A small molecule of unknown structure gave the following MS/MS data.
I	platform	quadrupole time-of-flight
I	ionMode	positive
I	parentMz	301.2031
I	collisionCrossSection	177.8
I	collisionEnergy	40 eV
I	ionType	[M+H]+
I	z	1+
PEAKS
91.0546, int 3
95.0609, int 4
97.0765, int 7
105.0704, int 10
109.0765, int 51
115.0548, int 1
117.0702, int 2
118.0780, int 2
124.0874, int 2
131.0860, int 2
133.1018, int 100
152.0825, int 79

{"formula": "C17H24N4O", "smiles": "c1(C)cc(C)cc(C)c1CNC(=O)NCc1cc(C)nn1C"}
